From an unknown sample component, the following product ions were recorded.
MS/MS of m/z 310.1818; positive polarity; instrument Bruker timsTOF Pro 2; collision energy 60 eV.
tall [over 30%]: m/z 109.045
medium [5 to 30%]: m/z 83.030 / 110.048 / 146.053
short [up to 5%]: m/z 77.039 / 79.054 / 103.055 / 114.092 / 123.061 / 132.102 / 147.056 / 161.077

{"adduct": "[M+H]+", "neutral_mass": "309.1740", "precursor_ion": "C17H25FNO3+", "fragments": "146.053 C10H7F+, 132.102 C6H14NO2+, 114.092 C6H12NO+, 109.045 C7H6F+", "diagnostic_ions": "109.045 = fluorobenzyl", "formula": "C17H24FNO3", "rdbe": "6", "groups": "amide; alcohol; benzene ring; pyrrolidine; aryl fluoride", "name": "rac-1-[(2R,5R)-2,5-bis(hydroxymethyl)pyrrolidin-1-yl]-4-(3-fluorophenyl)-3-methylbutan-1-one", "smiles": "OCC1CCC(CO)N1C(=O)CC(C)Cc1cccc(F)c1"}
